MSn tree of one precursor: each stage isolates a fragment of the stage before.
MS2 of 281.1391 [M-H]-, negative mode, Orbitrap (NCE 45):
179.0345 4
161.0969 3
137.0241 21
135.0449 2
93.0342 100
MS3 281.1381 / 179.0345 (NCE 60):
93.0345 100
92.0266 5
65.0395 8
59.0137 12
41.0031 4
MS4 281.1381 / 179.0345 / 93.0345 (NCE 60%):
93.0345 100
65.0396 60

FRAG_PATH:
C15H21O5-, minus C6H14O gives C9H7O4-, minus C3H2O3 gives C6H5O-
What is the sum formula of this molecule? C15H22O5. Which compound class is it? Lipids and lipid-like molecules > Prenol lipids > Sesquiterpenoids. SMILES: CC(C)(O)CCCC(C)(O)c1ccc(C(=O)O)cc1O. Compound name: Hydroxysydonic acid.
